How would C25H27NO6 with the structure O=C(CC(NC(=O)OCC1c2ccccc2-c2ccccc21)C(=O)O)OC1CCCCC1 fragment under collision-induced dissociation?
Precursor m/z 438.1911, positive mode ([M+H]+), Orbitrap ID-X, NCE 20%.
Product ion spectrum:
{"peaks": [[179.0858, 100, "C14H11+"], [134.0447, 70, "C4H8NO4+"], [178.0349, 10, "C5H8NO6+"], [116.0341, 8, "C4H6NO3+"], [88.0391, 8, "C3H6NO2+"], [216.1235, 4, "C10H18NO4+"], [132.0291, 2, "C4H6NO4+"], [160.0241, 2, "C5H6NO5+"], [74.0234, 2, "C2H4NO2+"]]}
